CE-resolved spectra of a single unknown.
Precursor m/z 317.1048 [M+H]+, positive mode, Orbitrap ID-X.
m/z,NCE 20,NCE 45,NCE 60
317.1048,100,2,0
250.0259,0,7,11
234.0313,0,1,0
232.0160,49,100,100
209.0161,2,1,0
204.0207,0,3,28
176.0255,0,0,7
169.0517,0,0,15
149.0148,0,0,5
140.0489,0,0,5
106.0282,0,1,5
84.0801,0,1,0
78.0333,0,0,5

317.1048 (C17H18ClN2O2+) dominates at low energy and 232.0160 (C12H7ClNO2+) at high energy.
Q: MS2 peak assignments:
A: 232.0160 C12H7ClNO2+; 204.0207 C11H7ClNO+
Q: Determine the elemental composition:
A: C17H17ClN2O2
Q: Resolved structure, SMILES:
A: O=C(c1cccnc1Oc1ccccc1Cl)N1CCCCC1
